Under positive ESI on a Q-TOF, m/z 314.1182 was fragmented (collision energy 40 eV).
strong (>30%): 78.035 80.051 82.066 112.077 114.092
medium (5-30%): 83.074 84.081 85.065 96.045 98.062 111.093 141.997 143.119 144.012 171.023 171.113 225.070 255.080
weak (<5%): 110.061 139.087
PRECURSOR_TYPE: [M+H]+
Calculate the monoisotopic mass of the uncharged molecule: 313.1096
Write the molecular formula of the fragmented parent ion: C13H20N3O4S+
Major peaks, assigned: 114.092 C6H12NO+, 112.077 C6H10NO+, 82.066 C5H8N+, 80.051 C5H6N+, 78.035 C5H4N+
Can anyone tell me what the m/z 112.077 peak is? C6H10NO+
Which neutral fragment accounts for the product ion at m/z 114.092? C7H8N2O3S
Empirical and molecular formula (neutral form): C13H19N3O4S
Degree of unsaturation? 6
Q: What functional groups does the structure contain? amide; methoxy; sulfonamide; pyridine; pyrrolidine
Q: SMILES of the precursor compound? O=C(NC)C1(COC)CCCN1S(=O)(=O)c1cccnc1
